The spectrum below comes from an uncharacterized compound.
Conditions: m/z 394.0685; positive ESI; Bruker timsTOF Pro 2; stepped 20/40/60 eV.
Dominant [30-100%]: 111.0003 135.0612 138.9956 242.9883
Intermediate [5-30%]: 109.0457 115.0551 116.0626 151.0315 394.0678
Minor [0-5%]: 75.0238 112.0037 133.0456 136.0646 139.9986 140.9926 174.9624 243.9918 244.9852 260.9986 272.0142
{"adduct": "[M+H]+", "formula": "C19H17ClFNO3S", "groups": "amide; benzene ring; aryl fluoride; aryl chloride", "smiles": "O=C(NC1CC1c1ccc(F)cc1)C1(S(=O)(=O)c2ccc(Cl)cc2)CC1"}
